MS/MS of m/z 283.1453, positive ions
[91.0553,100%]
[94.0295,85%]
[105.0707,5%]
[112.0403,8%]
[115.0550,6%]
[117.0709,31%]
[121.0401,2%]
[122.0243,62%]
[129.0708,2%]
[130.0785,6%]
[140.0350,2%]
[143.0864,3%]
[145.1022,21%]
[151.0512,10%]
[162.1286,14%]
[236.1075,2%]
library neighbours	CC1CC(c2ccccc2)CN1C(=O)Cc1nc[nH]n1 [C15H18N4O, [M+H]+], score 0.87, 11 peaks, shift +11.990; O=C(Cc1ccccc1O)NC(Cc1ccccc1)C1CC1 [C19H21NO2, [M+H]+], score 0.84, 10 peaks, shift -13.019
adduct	[M+H]+
neutral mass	282.1368
formula	C17H18N2O2
diagnostic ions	91.0553 = benzyl/tropylium
groups	amide, benzene ring, pyridine, pyrrolidine
smiles	O=C(c1ncccc1O)N1CCCC1Cc1ccccc1
name	2-(2-benzylpyrrolidine-1-carbonyl)pyridin-3-ol
instrument	Bruker timsTOF Pro 2
collision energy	40 eV
ccs	160.1
